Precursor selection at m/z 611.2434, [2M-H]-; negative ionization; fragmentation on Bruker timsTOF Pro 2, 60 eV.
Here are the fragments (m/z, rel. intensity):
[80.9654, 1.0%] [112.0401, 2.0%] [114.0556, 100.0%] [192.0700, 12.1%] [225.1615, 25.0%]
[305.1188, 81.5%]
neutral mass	306.1249
precursor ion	C24H43N4O10S2-
fragments	192.0700 C7H14NO3S-; 114.0556 C5H8NO2-
formula	C12H22N2O5S
rdbe	3
groups	carboxylic acid; sulfonamide; pyrrolidine
smiles	CC1(C)CC(NS(=O)(=O)N2CCCC2C(=O)O)CCO1
